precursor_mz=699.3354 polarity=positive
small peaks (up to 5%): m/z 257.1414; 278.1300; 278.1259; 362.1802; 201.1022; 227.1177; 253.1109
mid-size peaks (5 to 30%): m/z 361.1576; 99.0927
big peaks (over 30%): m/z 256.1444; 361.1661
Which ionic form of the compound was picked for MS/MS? [2M+Na]+. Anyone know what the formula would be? C19H22N4O2. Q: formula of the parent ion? C38H44N8NaO4+. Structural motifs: amide, tertiary amine, nitrile, benzene ring, piperazine. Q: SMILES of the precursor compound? n1oc(C)cc1CN1CCN(C(=O)CCc2ccc(C#N)cc2)CC1. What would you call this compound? 4-(3-{4-[(5-methyl-1,2-oxazol-3-yl)methyl]piperazin-1-yl}-3-oxopropyl)benzonitrile. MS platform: Bruker timsTOF Pro 2. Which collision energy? 20/40/60 eV combined. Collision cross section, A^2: 265.2.
